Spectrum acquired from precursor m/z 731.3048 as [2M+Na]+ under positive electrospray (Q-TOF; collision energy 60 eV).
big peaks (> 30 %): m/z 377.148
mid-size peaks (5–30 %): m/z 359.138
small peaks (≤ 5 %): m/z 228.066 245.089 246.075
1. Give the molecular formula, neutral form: C20H22N2O4
2. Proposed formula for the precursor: C40H44N4NaO8+
3. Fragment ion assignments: 377.148 C20H22N2NaO4+, 359.138 C20H20N2NaO3+
4. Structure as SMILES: c12ccccc1CC(O)C2NC(=O)CNC(=O)c1ccccc1OCC
